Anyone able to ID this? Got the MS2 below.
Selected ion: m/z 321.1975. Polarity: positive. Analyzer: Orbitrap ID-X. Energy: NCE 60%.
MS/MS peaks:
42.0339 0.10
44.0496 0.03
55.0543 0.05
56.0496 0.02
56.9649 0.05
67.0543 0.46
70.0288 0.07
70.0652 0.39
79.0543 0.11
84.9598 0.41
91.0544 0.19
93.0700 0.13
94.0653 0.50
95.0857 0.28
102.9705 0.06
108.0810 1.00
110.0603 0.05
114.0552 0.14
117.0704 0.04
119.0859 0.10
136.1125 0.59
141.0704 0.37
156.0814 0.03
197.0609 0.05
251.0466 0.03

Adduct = [M+H]+
Formula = C21H24N2O
Smiles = O=C(Cc1cccc2ccccc12)NN=C(C)C1CC2CCC1C2
